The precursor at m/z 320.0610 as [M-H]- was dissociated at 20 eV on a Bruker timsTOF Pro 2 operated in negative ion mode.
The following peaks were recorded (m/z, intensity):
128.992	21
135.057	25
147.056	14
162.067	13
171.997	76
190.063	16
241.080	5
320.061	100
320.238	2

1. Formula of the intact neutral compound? C15H13ClFN3O2
2. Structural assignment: c1cc(NC(N)=O)ccc1CNC(=O)c1ccc(F)cc1Cl
